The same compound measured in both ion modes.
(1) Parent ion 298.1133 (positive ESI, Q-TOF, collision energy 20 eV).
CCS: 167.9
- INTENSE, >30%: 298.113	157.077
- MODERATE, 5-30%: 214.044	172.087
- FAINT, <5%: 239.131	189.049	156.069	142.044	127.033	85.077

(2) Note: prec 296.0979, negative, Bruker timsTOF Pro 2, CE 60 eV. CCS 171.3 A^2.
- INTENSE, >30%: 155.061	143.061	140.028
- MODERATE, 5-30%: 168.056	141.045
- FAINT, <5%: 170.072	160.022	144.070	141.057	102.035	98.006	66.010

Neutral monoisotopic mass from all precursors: 297.1060 from 298.1133 as [M+H]+; 297.1052 from 296.0979 as [M-H]-.
Formula: C15H15N5S
Fragments: from the [M+H]+ precursor, 214.044 C11H8N3S+, 172.087 C10H10N3+, 157.077 C10H9N2+
Smiles: c1ccc(-c2ncc[nH]2)c(CNc2nc(C3CC3)ns2)c1
